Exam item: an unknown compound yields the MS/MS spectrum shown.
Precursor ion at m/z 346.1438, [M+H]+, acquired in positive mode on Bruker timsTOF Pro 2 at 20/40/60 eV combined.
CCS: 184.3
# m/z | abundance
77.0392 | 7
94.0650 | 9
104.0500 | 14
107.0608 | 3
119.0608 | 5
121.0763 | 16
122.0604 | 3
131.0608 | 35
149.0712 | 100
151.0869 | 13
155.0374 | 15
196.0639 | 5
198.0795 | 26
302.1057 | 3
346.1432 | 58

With [M+H]+ as the ion type, we get M = 346.1438 - 1.0073 = 345.1365.
Formula: C17H20ClN5O, +2.6 ppm, RDBE 10 (one of 64 candidates at 10 ppm).
My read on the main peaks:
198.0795 C9H13ClN3+, loss of C8H8N2O
155.0374 C7H8ClN2+, loss of C10H13N3O
151.0869 C8H11N2O+, loss of C9H10ClN3
149.0712 C8H9N2O+, loss of C9H12ClN3
131.0608 C8H7N2+, loss of C9H14ClN3O
121.0763 C7H9N2+, loss of C10H12ClN3O
104.0500 C7H6N+, loss of C10H15ClN4O
Structural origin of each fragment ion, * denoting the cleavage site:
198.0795 *N1CCN(c2ccc(Cl)cn2)CC1
151.0869 *C(=O)c1cncnc1C(C)C
149.0712 *C(=O)c1cncnc1C(C)C
121.0763 *c1cncnc1C(C)C
Formula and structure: C17H20ClN5O; CC(C)c1ncncc1C(=O)N1CCN(c2ccc(Cl)cn2)CC1
